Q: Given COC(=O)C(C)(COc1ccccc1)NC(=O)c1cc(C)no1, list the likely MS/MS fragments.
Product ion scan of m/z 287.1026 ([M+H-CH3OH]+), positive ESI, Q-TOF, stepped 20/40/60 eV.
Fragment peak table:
strong (>30%): 91.0545 [C7H7+] 105.0701 [C8H9+] 115.0546 [C9H7+] 133.0650 [C9H9O+] 161.0599 [C10H9O2+] 269.0922 [C15H13N2O3+]
medium (5-30%): 117.0700 [C9H9+] 287.1014 [C15H15N2O4+]
CCS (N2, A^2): 162.0
